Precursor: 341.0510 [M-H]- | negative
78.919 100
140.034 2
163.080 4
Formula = C14H19BrN2O3
Diagnostic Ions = 78.919 = bromide
Rdbe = 6
Smiles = CCC(CC)C(NC(=O)c1ccncc1Br)C(=O)OC
Instrument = Bruker timsTOF Pro 2
Collision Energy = 60 eV
Ccs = 170.3
